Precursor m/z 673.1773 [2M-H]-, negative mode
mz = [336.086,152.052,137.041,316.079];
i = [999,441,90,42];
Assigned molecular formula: C17H14F3NO3
Fragment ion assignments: 316.079 C17H12F2NO3-, 152.052 C8H7FNO-, 137.041 C8H6FO-
Structural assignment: Cc1c(F)cccc1C(=O)NC(CC(=O)O)c1ccc(F)cc1F
Instrument: Bruker timsTOF Pro 2
Which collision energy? 20/40/60 eV combined
Collision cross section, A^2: 239.0
